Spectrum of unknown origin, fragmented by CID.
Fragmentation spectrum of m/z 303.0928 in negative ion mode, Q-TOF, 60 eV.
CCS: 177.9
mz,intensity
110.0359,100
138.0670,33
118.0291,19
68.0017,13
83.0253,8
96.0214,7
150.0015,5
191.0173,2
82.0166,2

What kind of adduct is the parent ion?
[M-H]-
Monoisotopic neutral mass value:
304.0994
Precursor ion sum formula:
C14H15N4O2S-
Which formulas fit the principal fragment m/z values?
83.0253 C3H3N2O-
Fragment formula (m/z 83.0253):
C3H3N2O-
To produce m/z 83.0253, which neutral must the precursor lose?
C11H12N2OS
Which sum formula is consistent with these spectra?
C14H16N4O2S
Calculate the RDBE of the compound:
9
Notes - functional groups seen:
amide; methoxy; secondary amine; benzene ring
Deduced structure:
COc1ccc(-c2nsc(NC(=O)CNC3CC3)n2)cc1
Identify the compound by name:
2-(cyclopropylamino)-N-[3-(4-methoxyphenyl)-1,2,4-thiadiazol-5-yl]acetamide
